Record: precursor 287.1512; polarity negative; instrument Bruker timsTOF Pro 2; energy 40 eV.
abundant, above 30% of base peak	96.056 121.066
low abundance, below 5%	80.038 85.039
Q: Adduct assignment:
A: [M-H]-
Q: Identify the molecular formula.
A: C15H20N4O2
Q: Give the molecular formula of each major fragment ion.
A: 121.066 C8H9O-; 96.056 C4H6N3-
Q: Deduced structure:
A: c1(OCCNC(=O)NCc2cc[nH]n2)ccc(C)cc1C
